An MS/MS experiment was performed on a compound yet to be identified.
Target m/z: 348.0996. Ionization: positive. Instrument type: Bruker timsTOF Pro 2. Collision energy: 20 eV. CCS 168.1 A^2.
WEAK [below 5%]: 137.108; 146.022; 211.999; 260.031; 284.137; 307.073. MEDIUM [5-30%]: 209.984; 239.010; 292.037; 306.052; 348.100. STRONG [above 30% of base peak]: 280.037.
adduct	[M+H]+
formula	C14H16F3N3O2S
smiles	c1nc(C(F)(F)F)ccc1S(=O)(=O)N(CCC#N)C(C)C1CC1
